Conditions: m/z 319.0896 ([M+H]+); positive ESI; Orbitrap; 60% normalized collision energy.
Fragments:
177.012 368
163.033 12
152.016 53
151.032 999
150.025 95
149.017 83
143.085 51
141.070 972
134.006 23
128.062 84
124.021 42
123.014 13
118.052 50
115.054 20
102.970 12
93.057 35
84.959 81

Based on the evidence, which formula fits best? C19H14N2OS
Canonical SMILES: O=C(Cc1cccc2ccccc12)Nc1ccc2scnc2c1
